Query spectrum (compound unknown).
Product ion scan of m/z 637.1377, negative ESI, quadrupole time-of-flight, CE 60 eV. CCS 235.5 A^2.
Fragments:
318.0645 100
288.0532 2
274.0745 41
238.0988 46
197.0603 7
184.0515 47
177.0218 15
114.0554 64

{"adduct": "[2M-H]-", "formula": "C15H14ClN3O3", "groups": "carboxylic acid; amide; benzene ring; pyrrolidine; pyrazole; aryl chloride", "smiles": "O=C(O)C1CCN(C(=O)c2c[nH]nc2-c2ccccc2Cl)C1"}
